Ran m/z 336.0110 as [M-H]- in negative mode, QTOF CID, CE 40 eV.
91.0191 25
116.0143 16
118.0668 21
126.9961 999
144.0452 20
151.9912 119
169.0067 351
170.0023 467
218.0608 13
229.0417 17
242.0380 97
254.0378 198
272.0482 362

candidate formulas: C16H7F4NOS (-0.5 ppm), C9H7F3N5O4P (-1.5 ppm), C15H12ClNO4S (+2.1 ppm), C14H9FNO6P (+9.3 ppm); 101 CHNOPSFCl formulas within 10 ppm
formula: C15H12ClNO4S
fragments: 272.0482 C15H11ClNO2-; 254.0378 C15H9ClNO-; 170.0023 C7H5ClNO2-; 169.0067 C8H6ClO2-; 126.9961 C6H4ClO-
rdbe: 10
smiles: O=C(NC1CS(=O)(=O)c2ccccc21)c1cc(Cl)ccc1O
